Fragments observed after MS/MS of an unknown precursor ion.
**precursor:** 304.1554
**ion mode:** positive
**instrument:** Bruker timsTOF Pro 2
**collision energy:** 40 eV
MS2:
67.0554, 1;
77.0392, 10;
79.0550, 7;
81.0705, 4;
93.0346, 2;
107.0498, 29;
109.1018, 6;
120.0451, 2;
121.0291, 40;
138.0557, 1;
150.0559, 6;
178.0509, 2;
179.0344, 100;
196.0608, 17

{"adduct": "[M+H]+", "formula": "C17H21NO4", "smiles": "O=C(O)COc1ccc(C(=O)NC2CCC=CCCC2)cc1"}
